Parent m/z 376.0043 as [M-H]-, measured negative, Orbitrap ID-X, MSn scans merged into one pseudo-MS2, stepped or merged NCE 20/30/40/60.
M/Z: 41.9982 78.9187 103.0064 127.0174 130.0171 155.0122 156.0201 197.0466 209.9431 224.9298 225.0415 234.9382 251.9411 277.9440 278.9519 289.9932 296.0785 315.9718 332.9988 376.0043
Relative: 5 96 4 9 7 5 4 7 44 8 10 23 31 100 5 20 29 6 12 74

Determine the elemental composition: C14H12BrN5O3
Composition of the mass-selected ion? C14H11BrN5O3-
Give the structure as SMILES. c12cc(Br)cc(-c3nc(C4CCC(=O)NC4)no3)c1[nH]c(=O)[nH]2
